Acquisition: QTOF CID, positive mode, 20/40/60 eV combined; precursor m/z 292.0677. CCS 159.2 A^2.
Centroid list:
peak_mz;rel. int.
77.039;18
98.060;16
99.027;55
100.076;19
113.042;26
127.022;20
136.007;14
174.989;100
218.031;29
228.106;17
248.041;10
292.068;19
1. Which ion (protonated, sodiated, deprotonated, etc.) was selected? [M+H]+
2. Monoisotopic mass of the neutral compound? 291.0599
3. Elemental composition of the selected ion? C11H18NO4S2+
4. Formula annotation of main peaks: 248.041 C9H14NO3S2+, 218.031 C8H12NO2S2+, 174.989 C6H7O2S2+, 136.007 C3H6NO3S+, 113.042 C6H9S+, 100.076 C5H10NO+, 99.027 C5H7S+, 98.060 C5H8NO+
5. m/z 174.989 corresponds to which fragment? C6H7O2S2+
6. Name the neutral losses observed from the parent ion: C3H6O2 (C3H6O2 (methyl acetate or propionic acid)) to 218.031
7. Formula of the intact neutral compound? C11H17NO4S2
8. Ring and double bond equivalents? 4
9. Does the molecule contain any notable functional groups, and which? alcohol, sulfonamide, morpholine, thiophene
10. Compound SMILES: S(=O)(=O)(c1ccc(CC)s1)N1CCOC(CO)C1
